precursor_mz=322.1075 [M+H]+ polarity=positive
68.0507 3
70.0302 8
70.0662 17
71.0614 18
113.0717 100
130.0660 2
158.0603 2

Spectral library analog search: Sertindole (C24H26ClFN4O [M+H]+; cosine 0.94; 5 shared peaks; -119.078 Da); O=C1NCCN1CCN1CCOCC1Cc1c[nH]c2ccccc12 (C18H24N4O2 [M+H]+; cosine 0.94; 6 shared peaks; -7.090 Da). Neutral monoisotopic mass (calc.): 321.0993. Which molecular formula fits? C14H16ClN5O2. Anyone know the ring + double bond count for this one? 9. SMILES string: COc1ccc(-c2cn(CCN3CCNC3=O)nn2)c(Cl)c1. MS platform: Bruker timsTOF Pro 2. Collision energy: 60 eV.
